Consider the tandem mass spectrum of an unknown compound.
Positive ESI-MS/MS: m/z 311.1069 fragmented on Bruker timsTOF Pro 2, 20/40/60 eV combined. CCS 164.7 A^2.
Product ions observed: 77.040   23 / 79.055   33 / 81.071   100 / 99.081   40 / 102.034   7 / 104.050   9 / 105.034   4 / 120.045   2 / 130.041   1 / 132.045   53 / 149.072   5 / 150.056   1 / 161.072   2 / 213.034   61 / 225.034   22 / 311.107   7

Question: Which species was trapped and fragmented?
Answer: [M+H]+
Question: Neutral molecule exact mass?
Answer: 310.0987
Question: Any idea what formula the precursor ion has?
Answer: C14H19N2O4S+
Question: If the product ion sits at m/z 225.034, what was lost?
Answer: C5H10O
Question: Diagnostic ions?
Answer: 77.040 = phenyl
Question: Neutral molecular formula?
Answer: C14H18N2O4S
Question: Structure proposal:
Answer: O=S(=O)(Cc1noc2ccccc12)NC1CCCOCC1
